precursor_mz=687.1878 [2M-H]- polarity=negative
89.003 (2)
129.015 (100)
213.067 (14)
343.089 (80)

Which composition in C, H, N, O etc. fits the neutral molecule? C18H14F2N2O3
Major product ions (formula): 213.067 C12H9N2O2-
Write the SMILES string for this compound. O=C(NCCOc1ccc(F)c(F)c1)c1cc2ccccc2c(=O)[nH]1
Instrument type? Bruker timsTOF Pro 2
Energy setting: 20/40/60 eV combined
CCS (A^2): 250.3
